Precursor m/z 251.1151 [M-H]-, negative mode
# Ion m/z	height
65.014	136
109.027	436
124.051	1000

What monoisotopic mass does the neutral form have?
252.1222
Which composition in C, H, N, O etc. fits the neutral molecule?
C11H16N4O3
Fragment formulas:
124.051 C5H6N3O-, 65.014 C3HN2-
SMILES:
COc1nccc(NC(=O)NCC2CCCO2)n1
MS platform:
Bruker timsTOF Pro 2
Collision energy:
40 eV
CCS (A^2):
182.8
